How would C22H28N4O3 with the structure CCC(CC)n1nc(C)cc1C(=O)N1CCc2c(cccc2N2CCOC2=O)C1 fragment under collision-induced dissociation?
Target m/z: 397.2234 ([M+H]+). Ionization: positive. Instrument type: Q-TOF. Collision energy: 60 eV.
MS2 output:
mass_to_charge: [109.040, 202.087, 158.097, 130.066, 190.087, 219.113, 146.097, 143.074, 115.055, 118.066, 116.062, 117.071, 174.092]
h: [999, 135, 101, 84, 79, 73, 54, 45, 34, 33, 29, 28, 20]
annotation: ["C5H5N2O+", "C12H12NO2+", "C11H12N+", "C9H8N+", "C11H12NO2+", "C12H15N2O2+", "C10H12N+", "C10H9N+", "C9H7+", "C8H8N+", "C9H8+", "C9H9+", "C11H12NO+"]
